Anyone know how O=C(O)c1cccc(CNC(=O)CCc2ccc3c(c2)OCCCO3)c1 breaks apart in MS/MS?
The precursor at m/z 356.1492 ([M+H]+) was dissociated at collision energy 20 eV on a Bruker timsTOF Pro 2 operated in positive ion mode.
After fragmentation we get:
(119.050 | 4.9) [C8H7O+] / (134.061 | 14.2) [C8H8NO+] / (135.045 | 27.5) [C8H7O2+] / (136.077 | 16.4) [C8H10NO+] / (152.072 | 48.2) [C8H10NO2+] / (161.060 | 17.2) [C10H9O2+] / (163.076 | 87.2) [C10H11O2+] / (203.071 | 32.7) [C12H11O3+] / (205.086 | 35.6) [C12H13O3+] / (321.113 | 6.1) [C20H17O4+] / (338.140 | 100.0) [C20H20NO4+] / (356.151 | 19.5) [C20H22NO5+]
CCS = 188.1
